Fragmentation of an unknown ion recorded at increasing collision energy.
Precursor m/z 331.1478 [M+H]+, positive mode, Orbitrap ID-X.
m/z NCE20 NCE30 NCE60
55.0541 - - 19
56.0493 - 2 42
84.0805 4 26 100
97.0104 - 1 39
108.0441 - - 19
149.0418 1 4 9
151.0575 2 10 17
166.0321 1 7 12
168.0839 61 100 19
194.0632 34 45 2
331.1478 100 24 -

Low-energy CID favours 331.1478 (C18H23N2O2S+), whereas high-energy CID favours 84.0805 (C5H10N+).
Major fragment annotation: 194.0632 C10H12NOS+, 168.0839 C9H14NS+, 166.0321 C8H8NOS+, 151.0575 C9H11S+, 108.0441 C6H6NO+, 97.0104 C5H5S+, 84.0805 C5H10N+, 56.0493 C3H6N+
What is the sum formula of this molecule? C18H22N2O2S
Proposed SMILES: N(C(=O)N1CCC(c2cccs2)CC1)c1ccc(OCC)cc1
